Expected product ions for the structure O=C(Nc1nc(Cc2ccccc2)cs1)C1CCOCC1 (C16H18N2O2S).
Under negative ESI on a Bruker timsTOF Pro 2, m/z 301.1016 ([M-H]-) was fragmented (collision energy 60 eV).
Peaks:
peaks:
  97.9955: 27  # C3H2N2S-
  146.0191: 16
  147.0264: 4
  153.0676: 100
